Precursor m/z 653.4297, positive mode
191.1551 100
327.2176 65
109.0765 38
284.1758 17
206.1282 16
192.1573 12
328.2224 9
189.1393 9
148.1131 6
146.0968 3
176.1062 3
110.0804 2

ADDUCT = [2M+H]+
FORMULA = C19H26N4O
FRAGMENTS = 327.2176 C19H27N4O+; 284.1758 C17H22N3O+; 206.1282 C11H16N3O+; 191.1551 C12H19N2+; 189.1393 C12H17N2+; 148.1131 C10H14N+; 109.0765 C6H9N2+
SMILES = Cc1cccc(N2CCN(C(=O)Cc3c(C)n[nH]c3C)CC2)c1C
INSTRUMENT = Bruker timsTOF Pro 2
COLLISION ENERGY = 60 eV
CCS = 288.1
